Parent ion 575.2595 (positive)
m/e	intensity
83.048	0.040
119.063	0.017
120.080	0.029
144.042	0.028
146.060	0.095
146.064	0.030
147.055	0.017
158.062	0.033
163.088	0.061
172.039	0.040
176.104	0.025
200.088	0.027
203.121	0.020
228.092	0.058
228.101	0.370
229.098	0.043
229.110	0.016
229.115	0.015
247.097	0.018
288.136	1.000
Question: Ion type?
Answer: [2M+H]+
Question: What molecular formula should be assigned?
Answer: C15H17N3O3
Question: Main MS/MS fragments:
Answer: 288.136 C15H18N3O3+, 229.098 C13H13N2O2+, 228.101 C14H14NO2+, 172.039 C10H6NO2+, 163.088 C9H11N2O+, 158.062 C10H8NO+, 146.060 C9H8NO+, 83.048 C5H7O+
Question: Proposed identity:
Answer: N-[4-(2,6-dioxo-1,3-diazinan-4-yl)phenyl]-2-methylcyclopropane-1-carboxamide
Question: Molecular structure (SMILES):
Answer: CC1CC1C(=O)Nc1ccc(C2CC(=O)NC(=O)N2)cc1
Question: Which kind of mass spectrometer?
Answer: Bruker timsTOF Pro 2
Question: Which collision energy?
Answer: 20/40/60 eV combined
Question: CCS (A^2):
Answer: 233.5
